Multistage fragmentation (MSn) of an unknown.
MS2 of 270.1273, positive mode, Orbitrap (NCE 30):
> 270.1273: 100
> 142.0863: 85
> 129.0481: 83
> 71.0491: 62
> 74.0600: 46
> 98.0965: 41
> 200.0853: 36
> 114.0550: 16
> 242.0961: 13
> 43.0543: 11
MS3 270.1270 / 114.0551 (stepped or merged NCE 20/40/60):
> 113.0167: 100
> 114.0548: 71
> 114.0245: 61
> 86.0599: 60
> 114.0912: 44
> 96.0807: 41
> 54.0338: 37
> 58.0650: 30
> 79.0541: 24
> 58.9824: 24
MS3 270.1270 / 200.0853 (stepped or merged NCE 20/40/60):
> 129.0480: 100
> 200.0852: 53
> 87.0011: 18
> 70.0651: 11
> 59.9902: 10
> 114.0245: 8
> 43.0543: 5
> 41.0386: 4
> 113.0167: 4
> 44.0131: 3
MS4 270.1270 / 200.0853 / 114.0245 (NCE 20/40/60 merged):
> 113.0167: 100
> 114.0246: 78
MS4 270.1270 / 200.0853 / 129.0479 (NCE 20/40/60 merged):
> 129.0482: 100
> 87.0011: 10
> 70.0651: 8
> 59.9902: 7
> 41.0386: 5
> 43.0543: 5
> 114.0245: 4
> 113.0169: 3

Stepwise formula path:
C12H20N3O2S+, minus C7H12N2S gives C5H8NO2+
C12H20N3O2S+, minus C4H6O gives C8H14N3OS+, minus C4H8NO gives C4H6N2S+
C12H20N3O2S+, minus C4H6O gives C8H14N3OS+, minus C3H5NO gives C5H9N2S+
{"adduct": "[M+H]+", "formula": "C12H19N3O2S", "smiles": "CCN(C(=O)c1nnc(C(C)C)s1)C1CCOC1"}
